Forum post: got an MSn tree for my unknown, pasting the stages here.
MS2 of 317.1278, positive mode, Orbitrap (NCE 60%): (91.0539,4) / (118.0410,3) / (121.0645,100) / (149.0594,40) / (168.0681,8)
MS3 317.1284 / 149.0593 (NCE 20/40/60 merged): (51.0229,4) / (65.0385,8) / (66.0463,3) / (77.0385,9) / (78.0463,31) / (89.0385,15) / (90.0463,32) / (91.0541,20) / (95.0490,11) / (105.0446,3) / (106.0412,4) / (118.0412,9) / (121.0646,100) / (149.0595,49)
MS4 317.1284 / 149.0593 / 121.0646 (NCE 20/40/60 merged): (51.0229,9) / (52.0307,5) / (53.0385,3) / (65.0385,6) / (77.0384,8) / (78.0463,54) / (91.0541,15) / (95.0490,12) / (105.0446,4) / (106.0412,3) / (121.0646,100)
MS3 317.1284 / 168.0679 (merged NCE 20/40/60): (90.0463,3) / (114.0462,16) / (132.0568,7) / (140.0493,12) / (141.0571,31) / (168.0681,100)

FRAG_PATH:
C20H17N2O2+, minus C11H8N2 gives C9H9O2+, minus CO gives C8H9O+
C20H17N2O2+, minus C9H9O2 gives C11H8N2+
1. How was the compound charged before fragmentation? [M+H]+
2. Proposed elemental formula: C20H16N2O2
3. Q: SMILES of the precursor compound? CC(=O)Oc1ccc(Cn2cnc3cc4ccccc4cc32)cc1
